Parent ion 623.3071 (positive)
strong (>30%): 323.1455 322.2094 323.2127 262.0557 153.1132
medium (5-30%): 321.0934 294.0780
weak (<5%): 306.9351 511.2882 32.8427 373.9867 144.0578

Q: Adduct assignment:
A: [2M+Na]+
Q: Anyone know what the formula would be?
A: C16H20N4O2
Q: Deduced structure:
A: n1ccccc1-n1ncc(C(=O)N2CCOC(C)(C)C2)c1C
Q: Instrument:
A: Bruker timsTOF Pro 2
Q: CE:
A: 60 eV
Q: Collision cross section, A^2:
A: 251.7
